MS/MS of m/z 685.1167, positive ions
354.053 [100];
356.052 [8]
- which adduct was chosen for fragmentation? [2M+Na]+
- Candidate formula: C15H13N3O4S
- Instrument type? Bruker timsTOF Pro 2
- Collision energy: stepped 20/40/60 eV
- Collision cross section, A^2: 239.9
